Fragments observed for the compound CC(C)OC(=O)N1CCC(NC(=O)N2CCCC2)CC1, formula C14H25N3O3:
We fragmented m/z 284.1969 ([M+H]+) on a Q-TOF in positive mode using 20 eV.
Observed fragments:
284.1976[27] <C14H26N3O3+>
242.1507[80] <C11H20N3O3+>
224.1403[100] <C11H18N3O2+>
213.1237[5] <C10H17N2O3+>
198.1610[12] <C10H20N3O+>
181.1344[3] <C10H17N2O+>
171.0767[9] <C7H11N2O3+>
128.0711[9] <C6H10NO2+>
127.0872[93] <C6H11N2O+>
115.0872[7] <C5H11N2O+>
98.0603[85] <C5H8NO+>
84.0811[3] <C5H10N+>
72.0812[21] <C4H10N+>
CCS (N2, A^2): 168.7
